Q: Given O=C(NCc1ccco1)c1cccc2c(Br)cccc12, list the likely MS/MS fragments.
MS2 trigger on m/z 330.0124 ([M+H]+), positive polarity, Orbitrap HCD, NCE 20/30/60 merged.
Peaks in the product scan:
[
232.960 <100>
81.033 <92>
182.060 <22>
53.038 <15>
204.965 <15>
222.975 <4>
126.046 <3>
]
